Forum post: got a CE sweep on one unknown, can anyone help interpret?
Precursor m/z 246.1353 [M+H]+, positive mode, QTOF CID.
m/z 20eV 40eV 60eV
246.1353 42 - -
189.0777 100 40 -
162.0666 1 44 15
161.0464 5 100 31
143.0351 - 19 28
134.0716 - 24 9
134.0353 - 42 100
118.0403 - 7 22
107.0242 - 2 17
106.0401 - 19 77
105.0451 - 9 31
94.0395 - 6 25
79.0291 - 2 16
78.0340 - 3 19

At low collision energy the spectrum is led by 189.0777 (C9H9N4O+); at high energy, 134.0353 (C6H4N3O+) takes over.
Q: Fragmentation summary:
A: 189.0777 C9H9N4O+, 161.0464 C7H5N4O+, 143.0351 C7H3N4+, 134.0716 C7H8N3+, 134.0353 C6H4N3O+, 118.0403 C6H4N3+, 107.0242 C5H3N2O+, 106.0401 C5H4N3+
Q: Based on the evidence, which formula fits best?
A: C12H15N5O
Q: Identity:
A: N-cyclopropyl-1'-ethyl-1H,1'H-[3,4'-bipyrazole]-4-carboxamide
Q: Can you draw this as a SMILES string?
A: CCn1cc(-c2n[nH]cc2C(=O)NC2CC2)cn1
